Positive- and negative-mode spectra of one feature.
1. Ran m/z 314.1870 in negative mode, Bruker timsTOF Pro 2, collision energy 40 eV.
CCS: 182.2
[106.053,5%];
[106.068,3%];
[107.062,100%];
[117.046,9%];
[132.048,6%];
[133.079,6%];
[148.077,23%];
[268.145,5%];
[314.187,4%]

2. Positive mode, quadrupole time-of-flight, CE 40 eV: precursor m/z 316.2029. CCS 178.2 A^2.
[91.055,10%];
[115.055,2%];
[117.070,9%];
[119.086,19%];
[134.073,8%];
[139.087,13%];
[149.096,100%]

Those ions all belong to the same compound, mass 315.1943 from 314.1870 as [M-H]-; 315.1956 from 316.2029 as [M+H]+.
{"formula": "C18H25N3O2", "fragments": "from the [M-H]- precursor, 148.077 C9H10NO-, 133.079 C8H9N2-, 132.048 C8H6NO-, 117.046 C7H5N2-, 107.062 C6H7N2-", "smiles": "COc1ccc(C(C)NCC2CCOC2c2ncc[nH]2)cc1C"}
